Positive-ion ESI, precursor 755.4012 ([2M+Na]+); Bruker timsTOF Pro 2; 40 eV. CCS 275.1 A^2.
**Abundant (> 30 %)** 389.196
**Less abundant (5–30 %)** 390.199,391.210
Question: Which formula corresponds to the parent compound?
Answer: C21H26N4O2
Question: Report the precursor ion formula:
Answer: C42H52N8NaO4+
